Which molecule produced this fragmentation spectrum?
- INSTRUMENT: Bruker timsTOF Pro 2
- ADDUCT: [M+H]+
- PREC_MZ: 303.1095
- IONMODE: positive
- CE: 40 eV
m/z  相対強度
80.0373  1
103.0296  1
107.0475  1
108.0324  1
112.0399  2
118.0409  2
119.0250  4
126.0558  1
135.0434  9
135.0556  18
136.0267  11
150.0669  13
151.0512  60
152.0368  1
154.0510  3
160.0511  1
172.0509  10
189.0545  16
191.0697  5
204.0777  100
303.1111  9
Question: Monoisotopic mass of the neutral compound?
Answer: 302.1015
Question: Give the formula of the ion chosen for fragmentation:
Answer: C14H15N4O4+
Question: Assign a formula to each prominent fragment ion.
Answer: 204.0777 C10H10N3O2+, 172.0509 C9H6N3O+, 151.0512 C7H7N2O2+, 150.0669 C7H8N3O+, 136.0267 C6H4N2O2+
Question: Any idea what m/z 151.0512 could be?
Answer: C7H7N2O2+
Question: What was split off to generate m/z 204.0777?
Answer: C4H5NO2
Question: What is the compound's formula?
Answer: C14H14N4O4
Question: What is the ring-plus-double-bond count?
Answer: 10
Question: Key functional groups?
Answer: imide, methoxy, pyridine
Question: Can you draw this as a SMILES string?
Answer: COc1ccc(-c2noc(CCN3C(=O)CCC3=O)n2)cn1
